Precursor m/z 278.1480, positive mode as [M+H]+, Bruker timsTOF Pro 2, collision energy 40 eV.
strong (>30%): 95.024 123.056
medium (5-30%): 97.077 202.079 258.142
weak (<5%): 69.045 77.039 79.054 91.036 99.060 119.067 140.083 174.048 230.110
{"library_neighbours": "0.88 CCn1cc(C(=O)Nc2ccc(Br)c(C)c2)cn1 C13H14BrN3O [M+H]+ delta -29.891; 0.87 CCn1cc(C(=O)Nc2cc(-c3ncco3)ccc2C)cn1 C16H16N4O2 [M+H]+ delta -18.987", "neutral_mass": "277.1402", "formula": "C12H18F3N3O", "fragments": "258.142 C12H18F2N3O+; 202.079 C8H10F2N3O+; 174.048 C6H6F2N3O+; 140.083 C6H10N3O+; 123.056 C6H7N2O+; 97.077 C5H9N2+; 95.024 C4H3N2O+", "groups": "amide; pyrazole; trifluoromethyl", "smiles": "C(C)n1cc(C(=O)NC(C(C)(C)C)C(F)(F)F)cn1"}
